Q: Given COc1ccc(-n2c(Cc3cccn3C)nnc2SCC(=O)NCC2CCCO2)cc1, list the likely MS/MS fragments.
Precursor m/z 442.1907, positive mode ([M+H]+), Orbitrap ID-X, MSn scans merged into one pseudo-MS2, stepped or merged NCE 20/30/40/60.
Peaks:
S (above 30% of base peak): [94.0646 341.1070 442.1930]
M (5-30%): [106.0646 119.0600]
W (below 5%): [120.0802 180.0586 232.0537]
